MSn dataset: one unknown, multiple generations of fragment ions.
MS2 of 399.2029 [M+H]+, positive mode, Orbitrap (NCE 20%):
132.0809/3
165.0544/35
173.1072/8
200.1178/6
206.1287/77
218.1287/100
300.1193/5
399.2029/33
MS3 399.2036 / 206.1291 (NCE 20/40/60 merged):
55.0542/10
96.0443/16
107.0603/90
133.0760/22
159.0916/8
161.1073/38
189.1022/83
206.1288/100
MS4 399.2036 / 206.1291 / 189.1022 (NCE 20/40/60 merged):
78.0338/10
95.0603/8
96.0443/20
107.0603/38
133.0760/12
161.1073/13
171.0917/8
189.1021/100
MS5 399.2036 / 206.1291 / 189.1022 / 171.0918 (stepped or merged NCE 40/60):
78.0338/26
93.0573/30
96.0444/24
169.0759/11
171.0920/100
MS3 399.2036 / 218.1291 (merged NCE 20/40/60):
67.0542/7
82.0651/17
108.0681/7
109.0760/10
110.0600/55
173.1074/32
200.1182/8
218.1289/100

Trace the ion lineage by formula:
C21H27N4O4+, minus C10H11NO3 gives C11H16N3O+, minus H3N gives C11H13N2O+, minus H2O gives C11H11N2+
C21H27N4O4+, minus C9H11NO3 gives C12H16N3O+
{"formula": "C21H26N4O4", "smiles": "O(C)c1cccc(OC)c1C(=O)NCc1cccnc1N1CCC(C(N)=O)CC1"}
